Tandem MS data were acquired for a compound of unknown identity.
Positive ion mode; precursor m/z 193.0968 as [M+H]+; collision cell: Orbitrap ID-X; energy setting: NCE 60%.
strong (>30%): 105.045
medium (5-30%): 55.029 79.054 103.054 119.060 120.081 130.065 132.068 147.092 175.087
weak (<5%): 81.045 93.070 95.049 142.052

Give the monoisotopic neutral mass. 192.0899
What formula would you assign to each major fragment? 175.087 C10H11N2O+, 147.092 C9H11N2+, 132.068 C8H8N2+, 130.065 C9H8N+, 120.081 C8H10N+, 119.060 C7H7N2+, 105.045 C6H5N2+
Which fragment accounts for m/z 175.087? C10H11N2O+
Which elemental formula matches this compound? C10H12N2O2
Which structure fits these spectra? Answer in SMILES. Nc1nc2c(cc1C(=O)O)CCCC2
